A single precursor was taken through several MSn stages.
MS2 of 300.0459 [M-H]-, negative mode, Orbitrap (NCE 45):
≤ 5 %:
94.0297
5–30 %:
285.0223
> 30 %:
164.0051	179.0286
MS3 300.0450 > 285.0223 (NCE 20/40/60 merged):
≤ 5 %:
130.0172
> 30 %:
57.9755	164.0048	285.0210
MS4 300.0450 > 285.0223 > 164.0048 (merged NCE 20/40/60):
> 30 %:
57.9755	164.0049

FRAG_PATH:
C14H10N3O3S- -(CH3)-> C13H7N3O3S- -(C6H3NO2)-> C7H4N2OS-
Formula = C14H11N3O3S
Smiles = COc1ccc2nc(Nc3ncccc3C(=O)O)sc2c1
Name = 2-[(6-methoxy-1,3-benzothiazol-2-yl)amino]nicotinic acid
